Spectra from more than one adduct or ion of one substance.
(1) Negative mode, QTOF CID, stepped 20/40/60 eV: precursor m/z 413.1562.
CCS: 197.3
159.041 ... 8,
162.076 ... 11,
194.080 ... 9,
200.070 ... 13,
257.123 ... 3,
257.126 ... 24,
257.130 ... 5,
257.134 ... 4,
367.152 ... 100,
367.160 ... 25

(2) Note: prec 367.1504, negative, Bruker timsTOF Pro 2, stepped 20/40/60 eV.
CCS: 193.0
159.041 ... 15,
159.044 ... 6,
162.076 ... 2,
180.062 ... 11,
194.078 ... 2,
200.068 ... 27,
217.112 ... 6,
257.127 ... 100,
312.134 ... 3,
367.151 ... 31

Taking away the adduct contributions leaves 368.1580 from 413.1562 as [M+HCOO]-; 368.1577 from 367.1504 as [M-H]-.
1. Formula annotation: C16H19F3N6O
2. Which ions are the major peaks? from the [M-H]- precursor, 257.127 C13H16F3N2-, 200.068 C10H9F3N-, 180.062 C10H8F2N-
3. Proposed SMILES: FC(F)(F)c1ccc(CN2CCN(C(=O)Cn3cnnn3)CC2)c(C)c1
